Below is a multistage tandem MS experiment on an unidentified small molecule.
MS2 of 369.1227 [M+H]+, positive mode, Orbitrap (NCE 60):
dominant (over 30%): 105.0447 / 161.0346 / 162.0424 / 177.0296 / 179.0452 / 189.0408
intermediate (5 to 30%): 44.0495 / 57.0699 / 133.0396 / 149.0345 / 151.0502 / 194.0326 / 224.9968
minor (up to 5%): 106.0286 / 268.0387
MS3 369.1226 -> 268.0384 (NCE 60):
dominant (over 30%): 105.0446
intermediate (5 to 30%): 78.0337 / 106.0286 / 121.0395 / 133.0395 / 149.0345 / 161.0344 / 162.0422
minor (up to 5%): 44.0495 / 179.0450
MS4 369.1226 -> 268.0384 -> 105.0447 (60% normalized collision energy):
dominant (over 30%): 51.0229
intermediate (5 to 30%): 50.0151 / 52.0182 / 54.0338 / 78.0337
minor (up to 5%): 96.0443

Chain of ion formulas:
C15H21N4O5S+ -(C5H11NO)-> C10H10N3O4S+
Question: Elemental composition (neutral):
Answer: C15H20N4O5S
Question: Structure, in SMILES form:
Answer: CC(NS(=O)(=O)c1ccc2[nH]c(=O)c(=O)[nH]c2c1)C(=O)NC(C)(C)C
